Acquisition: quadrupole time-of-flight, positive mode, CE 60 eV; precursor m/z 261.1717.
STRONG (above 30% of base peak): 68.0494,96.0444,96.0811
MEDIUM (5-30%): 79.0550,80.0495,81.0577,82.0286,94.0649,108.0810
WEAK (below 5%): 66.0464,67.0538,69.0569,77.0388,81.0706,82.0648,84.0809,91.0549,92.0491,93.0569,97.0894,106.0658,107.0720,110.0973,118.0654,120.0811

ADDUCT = [M+H]+
FORMULA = C14H20N4O
RDBE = 7
SMILES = Cc1cnn(CC2CCCN2Cc2cc(C)no2)c1
